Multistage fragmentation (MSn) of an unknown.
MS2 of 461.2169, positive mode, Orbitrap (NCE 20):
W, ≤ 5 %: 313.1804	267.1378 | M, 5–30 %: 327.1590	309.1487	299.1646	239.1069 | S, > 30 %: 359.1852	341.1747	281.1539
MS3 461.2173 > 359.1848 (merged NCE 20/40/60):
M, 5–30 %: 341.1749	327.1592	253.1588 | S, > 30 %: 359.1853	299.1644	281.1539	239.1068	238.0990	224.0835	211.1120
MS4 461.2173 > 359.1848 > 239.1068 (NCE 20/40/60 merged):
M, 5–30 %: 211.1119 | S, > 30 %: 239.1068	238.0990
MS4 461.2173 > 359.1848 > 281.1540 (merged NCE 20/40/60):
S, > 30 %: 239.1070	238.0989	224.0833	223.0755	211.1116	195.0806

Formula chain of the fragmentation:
C25H33O8+ -(C4H6O3)-> C21H27O5+ -(C5H12O3)-> C16H15O2+
C25H33O8+ -(C4H6O3)-> C21H27O5+ -(C2H6O3)-> C19H21O2+
Precursor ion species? [M+H]+. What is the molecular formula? C25H32O8. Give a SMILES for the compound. COC(=O)C1(C)CCC(OC(C)=O)C2(C)c3c(O)cc(C(C)C)cc3C(=O)C(OC(C)=O)C12.
